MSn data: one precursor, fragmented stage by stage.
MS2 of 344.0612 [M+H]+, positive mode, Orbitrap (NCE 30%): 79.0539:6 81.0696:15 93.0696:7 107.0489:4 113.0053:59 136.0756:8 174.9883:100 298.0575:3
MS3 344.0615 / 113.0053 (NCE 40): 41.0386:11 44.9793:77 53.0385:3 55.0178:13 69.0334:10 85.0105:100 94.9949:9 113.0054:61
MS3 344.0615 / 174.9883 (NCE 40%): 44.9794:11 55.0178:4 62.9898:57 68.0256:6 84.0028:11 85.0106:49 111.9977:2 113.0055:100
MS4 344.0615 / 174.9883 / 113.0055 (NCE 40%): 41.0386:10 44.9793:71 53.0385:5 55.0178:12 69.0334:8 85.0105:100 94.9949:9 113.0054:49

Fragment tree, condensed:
C14H18NO5S2+, minus C8H11NO3 gives C6H7O2S2+, minus CH2OS gives C5H5OS+
1. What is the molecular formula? C14H17NO5S2
2. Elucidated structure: CS(=O)(=O)c1ccc(CNC(=O)C2(C(=O)O)CC=CCC2)s1
